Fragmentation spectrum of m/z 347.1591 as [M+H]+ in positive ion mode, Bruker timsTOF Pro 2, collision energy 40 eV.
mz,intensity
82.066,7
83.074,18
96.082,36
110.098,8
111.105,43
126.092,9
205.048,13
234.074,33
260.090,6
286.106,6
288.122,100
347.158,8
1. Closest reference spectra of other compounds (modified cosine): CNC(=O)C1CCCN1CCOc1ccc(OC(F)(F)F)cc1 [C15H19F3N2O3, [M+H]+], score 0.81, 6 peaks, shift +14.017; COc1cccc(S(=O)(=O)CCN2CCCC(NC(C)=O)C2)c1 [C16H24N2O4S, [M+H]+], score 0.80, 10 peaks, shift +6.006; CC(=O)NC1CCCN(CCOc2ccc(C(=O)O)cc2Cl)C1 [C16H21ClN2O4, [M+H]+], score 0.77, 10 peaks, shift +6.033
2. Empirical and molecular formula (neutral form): C16H21F3N2O3
3. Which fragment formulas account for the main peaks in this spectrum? 288.122 C14H17F3NO2+; 234.074 C10H11F3NO2+; 205.048 C9H8F3O2+; 126.092 C7H12NO+; 111.105 C7H13N+; 110.098 C7H12N+; 96.082 C6H10N+; 83.074 C5H9N+
4. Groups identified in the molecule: amide; tertiary amine; benzene ring; piperidine; trifluoromethyl
5. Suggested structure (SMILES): CC(=O)NC1CCN(CCOc2ccc(OC(F)(F)F)cc2)CC1
